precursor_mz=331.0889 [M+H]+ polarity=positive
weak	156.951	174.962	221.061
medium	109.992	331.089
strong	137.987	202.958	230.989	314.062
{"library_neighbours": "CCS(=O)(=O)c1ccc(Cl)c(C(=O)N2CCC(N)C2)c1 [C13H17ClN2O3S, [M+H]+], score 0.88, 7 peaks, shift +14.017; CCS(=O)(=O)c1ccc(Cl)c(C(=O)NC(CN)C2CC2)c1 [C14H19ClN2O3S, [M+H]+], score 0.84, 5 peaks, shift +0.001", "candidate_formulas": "C14H19ClN2O3S (+3.4 ppm), C15H11F5N2O (+7.5 ppm), C15H14N4O3S (+9.0 ppm); 85 CHNOPSFCl formulas within 10 ppm", "formula": "C14H19ClN2O3S", "fragments": "314.062 C14H17ClNO3S+; 230.989 C9H8ClO3S+; 202.958 C7H4ClO3S+; 137.987 C7H3ClO+", "smiles": "CCS(=O)(=O)c1ccc(Cl)c(C(=O)N2CCCC(N)C2)c1", "instrument": "Bruker timsTOF Pro 2", "collision_energy": "stepped 20/40/60 eV", "ccs": "181.6"}
